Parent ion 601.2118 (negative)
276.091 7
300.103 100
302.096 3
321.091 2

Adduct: [2M-H]-
Formula: C12H19N3O4S
Smiles: Cc1cnn(C)c1S(=O)(=O)N1CCCC(C)C1C(=O)O
Instrument: Bruker timsTOF Pro 2
Collision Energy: 20 eV
Ccs: 227.1
